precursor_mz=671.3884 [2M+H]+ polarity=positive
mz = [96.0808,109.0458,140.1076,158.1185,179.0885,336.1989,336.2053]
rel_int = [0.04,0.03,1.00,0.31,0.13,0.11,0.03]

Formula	C19H26FNO3
Smiles	CC(CC(=O)N1CCCC(CCC(=O)O)C1)Cc1cccc(F)c1
Instrument	Bruker timsTOF Pro 2
Collision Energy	60 eV
Ccs	242.4
